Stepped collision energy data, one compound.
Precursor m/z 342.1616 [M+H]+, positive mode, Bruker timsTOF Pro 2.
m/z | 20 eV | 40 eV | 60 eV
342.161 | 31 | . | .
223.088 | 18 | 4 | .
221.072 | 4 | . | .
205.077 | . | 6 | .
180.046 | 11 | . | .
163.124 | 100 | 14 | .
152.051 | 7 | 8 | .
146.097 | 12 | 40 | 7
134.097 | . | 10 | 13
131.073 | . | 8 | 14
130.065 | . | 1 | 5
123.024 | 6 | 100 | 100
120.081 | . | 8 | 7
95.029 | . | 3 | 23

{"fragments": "223.088 C11H12FN2O2+; 180.046 C9H7FNO2+; 146.097 C10H12N+; 134.097 C9H12N+; 131.073 C9H9N+; 123.024 C7H4FO+; 95.029 C6H4F+", "formula": "C19H20FN3O2", "smiles": "CN1CCN(C(=O)CNC(=O)c2ccccc2F)Cc2ccccc21"}
